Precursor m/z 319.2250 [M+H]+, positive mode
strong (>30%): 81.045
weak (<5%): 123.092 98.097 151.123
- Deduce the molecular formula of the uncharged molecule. C16H26N6O
- Which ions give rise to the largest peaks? 123.092 C7H11N2+, 81.045 C4H5N2+
- Proposed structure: CC(C)n1ccc(CNC2CCCCC2n2cc(CO)nn2)n1
- Which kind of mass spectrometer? Bruker timsTOF Pro 2
- CE: 60 eV
